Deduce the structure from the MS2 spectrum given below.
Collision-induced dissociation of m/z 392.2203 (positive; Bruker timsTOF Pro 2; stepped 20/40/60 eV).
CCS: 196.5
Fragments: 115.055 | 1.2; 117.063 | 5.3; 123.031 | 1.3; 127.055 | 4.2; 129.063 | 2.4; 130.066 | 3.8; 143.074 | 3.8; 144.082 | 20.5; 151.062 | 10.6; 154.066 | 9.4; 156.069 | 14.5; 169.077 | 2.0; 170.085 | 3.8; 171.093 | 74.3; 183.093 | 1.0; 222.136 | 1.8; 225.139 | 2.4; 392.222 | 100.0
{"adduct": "[M+H]+", "neutral_mass": "391.2121", "precursor_ion": "C21H26N7O+", "fragments": "171.093 C11H11N2+; 170.085 C11H10N2+; 156.069 C10H8N2+; 154.066 C11H8N+; 151.062 C6H7N4O+", "formula": "C21H25N7O", "rdbe": "13", "groups": "amide, aniline nitrogen, benzene ring, pyrazole", "smiles": "CC1(C)Cc2c(cnn2-c2ccccc2)CN(C(=O)c2nc3n(n2)CCCN3)C1"}
